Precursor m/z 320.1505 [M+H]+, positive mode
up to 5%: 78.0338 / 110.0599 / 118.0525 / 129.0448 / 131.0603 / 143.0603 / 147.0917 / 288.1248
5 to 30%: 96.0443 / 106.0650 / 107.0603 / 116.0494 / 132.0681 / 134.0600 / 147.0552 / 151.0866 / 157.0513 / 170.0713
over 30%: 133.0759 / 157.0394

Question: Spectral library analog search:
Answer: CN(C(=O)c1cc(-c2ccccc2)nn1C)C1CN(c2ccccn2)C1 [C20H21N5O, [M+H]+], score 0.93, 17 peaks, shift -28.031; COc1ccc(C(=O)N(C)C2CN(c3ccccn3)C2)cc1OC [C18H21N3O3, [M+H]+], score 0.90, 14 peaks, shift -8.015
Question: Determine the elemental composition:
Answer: C18H17N5O
Question: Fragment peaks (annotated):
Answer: 170.0713 C10H8N3+, 157.0394 C9H5N2O+, 133.0759 C8H9N2+, 132.0681 C8H8N2+, 116.0494 C8H6N+, 107.0603 C6H7N2+, 106.0650 C7H8N+, 96.0443 C5H6NO+
Question: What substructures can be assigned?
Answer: amide, benzene ring, pyridine
Question: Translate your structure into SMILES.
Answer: CN(C(=O)c1ccc2nccnc2c1)C1CN(c2ccccn2)C1
Question: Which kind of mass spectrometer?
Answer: Orbitrap ID-X
Question: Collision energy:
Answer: NCE 60
